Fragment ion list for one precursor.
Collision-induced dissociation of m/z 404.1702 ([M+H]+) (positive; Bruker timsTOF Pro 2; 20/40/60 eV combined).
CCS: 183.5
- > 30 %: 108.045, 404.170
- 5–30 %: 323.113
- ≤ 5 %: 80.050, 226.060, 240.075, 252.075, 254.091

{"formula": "C20H20F3N5O", "smiles": "Cn1cccc1C(=O)N1CCCN(c2nc(C(F)(F)F)nc3ccccc23)CC1"}
